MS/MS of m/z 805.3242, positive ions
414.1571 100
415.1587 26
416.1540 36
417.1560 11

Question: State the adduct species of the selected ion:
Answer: [2M+Na]+
Question: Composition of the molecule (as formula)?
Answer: C20H26ClN3O3
Question: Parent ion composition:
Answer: C40H52Cl2N6NaO6+
Question: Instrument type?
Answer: Bruker timsTOF Pro 2
Question: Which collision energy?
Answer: stepped 20/40/60 eV
Question: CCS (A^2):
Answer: 271.0
